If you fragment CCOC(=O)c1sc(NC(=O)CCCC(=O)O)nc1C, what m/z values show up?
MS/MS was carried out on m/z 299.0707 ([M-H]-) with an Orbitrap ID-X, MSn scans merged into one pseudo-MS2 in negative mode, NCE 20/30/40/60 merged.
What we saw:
41.0031 ... 8 C2HO-, 58.9960 ... 4, 65.0144 ... 3, 69.0342 ... 13 C4H5O-, 69.9756 ... 2
83.9912 ... 3, 97.9705 ... 4, 111.0021 ... 39 C4H3N2S-, 113.0238 ... 7 C5H5O3-, 138.9970 ... 70 C5H3N2OS-
185.0382 ... 100 C7H9N2O2S-, 299.0698 ... 11 C12H15N2O5S-
